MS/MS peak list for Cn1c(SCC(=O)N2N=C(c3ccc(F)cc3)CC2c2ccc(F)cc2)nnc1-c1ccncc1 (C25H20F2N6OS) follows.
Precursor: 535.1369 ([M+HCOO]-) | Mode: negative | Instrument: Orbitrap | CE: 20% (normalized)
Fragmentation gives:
strong (>30%): 231.034
medium (5-30%): 44.998 191.039 489.131
weak (<5%): 203.039
